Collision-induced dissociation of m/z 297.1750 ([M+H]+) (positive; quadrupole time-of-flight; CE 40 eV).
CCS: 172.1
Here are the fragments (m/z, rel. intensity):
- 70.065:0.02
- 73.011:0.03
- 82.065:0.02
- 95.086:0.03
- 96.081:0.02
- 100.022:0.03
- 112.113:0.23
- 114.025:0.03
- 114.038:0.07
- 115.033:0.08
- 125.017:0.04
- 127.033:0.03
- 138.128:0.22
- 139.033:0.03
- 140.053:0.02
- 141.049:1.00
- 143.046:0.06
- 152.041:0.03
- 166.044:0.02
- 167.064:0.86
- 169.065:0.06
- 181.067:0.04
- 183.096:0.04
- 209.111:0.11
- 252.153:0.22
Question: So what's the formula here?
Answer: C14H24N4OS
Question: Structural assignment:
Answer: CCCCC(C(N)=O)N1CCN(c2nc(C)cs2)CC1
